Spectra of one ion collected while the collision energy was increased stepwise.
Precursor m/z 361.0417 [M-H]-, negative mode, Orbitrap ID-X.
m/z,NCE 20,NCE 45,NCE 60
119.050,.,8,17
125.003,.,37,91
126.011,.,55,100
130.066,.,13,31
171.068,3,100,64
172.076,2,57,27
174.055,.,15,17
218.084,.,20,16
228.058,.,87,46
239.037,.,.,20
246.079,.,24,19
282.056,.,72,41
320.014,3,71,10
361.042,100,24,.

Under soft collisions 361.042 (C17H14ClN2O3S-) leads; under hard collisions 126.011 (C6H5ClN-) leads.
FRAGMENTS	172.076 C11H10NO-; 130.066 C9H8N-; 126.011 C6H5ClN-
FORMULA	C17H15ClN2O3S
SMILES	Cc1noc(C)c1-c1ccc(S(=O)(=O)Nc2ccc(Cl)cc2)cc1
NAME	N-(4-CHLOROPHENYL)-4-(3,5-DIMETHYL-1,2-OXAZOL-4-YL)BENZENE-1-SULFONAMIDE
